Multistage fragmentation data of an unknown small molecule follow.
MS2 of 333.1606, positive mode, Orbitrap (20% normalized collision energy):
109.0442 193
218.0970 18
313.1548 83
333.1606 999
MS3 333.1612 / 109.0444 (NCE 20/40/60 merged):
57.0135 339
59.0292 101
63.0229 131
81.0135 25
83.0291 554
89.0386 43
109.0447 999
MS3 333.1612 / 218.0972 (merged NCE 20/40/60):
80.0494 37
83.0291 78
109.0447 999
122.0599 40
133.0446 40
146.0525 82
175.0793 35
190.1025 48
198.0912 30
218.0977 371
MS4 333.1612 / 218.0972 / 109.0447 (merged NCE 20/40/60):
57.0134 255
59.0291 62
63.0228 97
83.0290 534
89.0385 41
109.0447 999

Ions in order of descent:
C18H22FN2O3+, minus C11H16N2O3 gives C7H6F+
C18H22FN2O3+, minus C5H9NO2 gives C13H13FNO+, minus C6H7NO gives C7H6F+
Adduct: [M+H]+
Formula: C18H21FN2O3
Smiles: Cc1cc(=O)c(OCc2ccccc2F)cn1CC(=O)NC(C)C
